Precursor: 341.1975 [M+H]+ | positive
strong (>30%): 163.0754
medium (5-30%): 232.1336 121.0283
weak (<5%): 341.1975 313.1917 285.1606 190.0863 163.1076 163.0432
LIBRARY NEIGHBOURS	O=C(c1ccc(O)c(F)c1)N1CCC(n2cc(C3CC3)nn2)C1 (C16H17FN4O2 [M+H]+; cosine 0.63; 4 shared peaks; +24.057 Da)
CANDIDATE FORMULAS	C19H24N4O2 (+0.9 ppm), C14H27F3N4S (-1.8 ppm), C13H30Cl2N6 (-2.0 ppm), C16H25FN4O3 (-2.5 ppm), C14H25ClN8 (+3.4 ppm); 19 CHNOPSFCl formulas within 5 ppm
FORMULA	C19H24N4O2
FRAGMENTS	232.1336 C14H18NO2+, 163.0754 C10H11O2+, 121.0283 C7H5O2+
SMILES	CC(C)Oc1ccc(C(=O)N2CCC(n3cc(C4CC4)nn3)C2)cc1
INSTRUMENT	Orbitrap ID-X
COLLISION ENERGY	NCE 20
